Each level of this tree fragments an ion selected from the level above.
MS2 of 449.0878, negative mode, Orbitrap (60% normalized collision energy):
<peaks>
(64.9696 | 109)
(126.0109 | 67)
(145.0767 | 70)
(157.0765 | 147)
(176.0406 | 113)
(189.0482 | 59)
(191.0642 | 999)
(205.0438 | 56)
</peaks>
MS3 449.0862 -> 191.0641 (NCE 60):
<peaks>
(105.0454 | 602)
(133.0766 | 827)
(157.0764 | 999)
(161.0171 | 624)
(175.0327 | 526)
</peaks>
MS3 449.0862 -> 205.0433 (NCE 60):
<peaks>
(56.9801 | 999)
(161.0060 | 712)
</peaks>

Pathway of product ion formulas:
C20H22ClN4O2S2- -(C10H11ClN2O2S)-> C10H11N2S-
Adduct: [M-H]-
Formula: C20H23ClN4O2S2
Name: 1-(3-CHLOROPHENYL)-4-{[2,5-DIMETHYL-4-(3-METHYL-1H-PYRAZOL-5-YL)THIOPHEN-3-YL]SULFONYL}PIPERAZINE
Smiles: Cc1cc(-c2c(C)sc(C)c2S(=O)(=O)N2CCN(c3cccc(Cl)c3)CC2)n[nH]1
